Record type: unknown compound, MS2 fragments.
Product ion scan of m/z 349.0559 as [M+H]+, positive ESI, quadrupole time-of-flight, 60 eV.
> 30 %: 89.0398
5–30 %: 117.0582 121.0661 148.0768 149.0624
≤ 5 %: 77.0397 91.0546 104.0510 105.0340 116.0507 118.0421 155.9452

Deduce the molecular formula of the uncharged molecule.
C16H17BrN2O2
Connectivity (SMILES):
CCN(C(=O)c1ccc(COC)cc1)c1ccc(Br)cn1
